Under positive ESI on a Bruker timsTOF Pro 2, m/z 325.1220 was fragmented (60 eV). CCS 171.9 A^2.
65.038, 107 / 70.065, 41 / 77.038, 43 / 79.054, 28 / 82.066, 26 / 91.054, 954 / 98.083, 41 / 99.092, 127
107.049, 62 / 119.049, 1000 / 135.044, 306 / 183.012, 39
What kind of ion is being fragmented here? [M+H]+
Possible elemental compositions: C15H20N2O4S (+1.1 ppm), C10H18ClF5N4 (+2.2 ppm), C17H22Cl2N2 (-4.0 ppm), C16H21FN2S2 (+5.3 ppm); 59 CHNOPSFCl formulas within 10 ppm
Elemental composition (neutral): C15H20N2O4S
Major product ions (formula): 119.049 C8H7O+; 107.049 C7H7O+; 99.092 C5H11N2+; 91.054 C7H7+; 65.038 C5H5+
Q: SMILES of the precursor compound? CC(=O)N1CCCN(S(=O)(=O)c2ccc3c(c2)CCO3)CC1
